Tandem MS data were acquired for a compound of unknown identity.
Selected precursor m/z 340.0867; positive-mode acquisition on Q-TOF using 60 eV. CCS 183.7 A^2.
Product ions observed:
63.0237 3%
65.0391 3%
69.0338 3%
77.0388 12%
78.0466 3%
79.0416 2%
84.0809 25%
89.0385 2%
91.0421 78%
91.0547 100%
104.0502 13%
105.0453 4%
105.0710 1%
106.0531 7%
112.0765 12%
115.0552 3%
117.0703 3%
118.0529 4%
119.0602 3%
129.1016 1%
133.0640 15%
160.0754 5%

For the [M+H]+ case the neutral comes to 340.0867 - 1.0073 = 339.0794 Da.
Mass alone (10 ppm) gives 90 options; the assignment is C16H13N5O2S, error +1.3 ppm, RDBE 13.
Main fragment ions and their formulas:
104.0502 C7H6N+, loss of C9H8N4O2S
91.0547 C7H7+, loss of C9H7N5O2S
77.0388 C6H5+, loss of C10H9N5O2S; phenyl
For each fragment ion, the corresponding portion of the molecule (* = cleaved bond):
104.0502 *c1ccc(C#N)cc1*
91.0547 *c1ccc(*)c(C)c1
77.0388 *c1ccccc1
The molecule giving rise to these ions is Cc1cc(C#N)ccc1S(=O)(=O)Nc1ncn(-c2ccccc2)n1 (C16H13N5O2S).
